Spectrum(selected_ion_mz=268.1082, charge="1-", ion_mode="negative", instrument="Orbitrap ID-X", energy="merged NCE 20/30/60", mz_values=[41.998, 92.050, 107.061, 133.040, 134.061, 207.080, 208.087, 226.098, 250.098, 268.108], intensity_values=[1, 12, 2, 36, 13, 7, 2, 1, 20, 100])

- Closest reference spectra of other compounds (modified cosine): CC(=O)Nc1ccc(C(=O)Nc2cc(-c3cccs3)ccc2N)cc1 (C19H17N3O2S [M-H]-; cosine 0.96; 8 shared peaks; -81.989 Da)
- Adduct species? [M-H]-
- Formulas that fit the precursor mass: C7H19N5O4S (-1.1 ppm), C15H15N3O2 (-3.5 ppm), C8H20FN5S2 (+3.9 ppm); 9 CHNOPSFCl formulas within 5 ppm
- Formula: C15H15N3O2
- Which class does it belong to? Benzenoids > Benzene and substituted derivatives > Anilides
- Compound: Tacedinaline
- Inferred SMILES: CC(=O)Nc1ccc(C(=O)Nc2ccccc2N)cc1
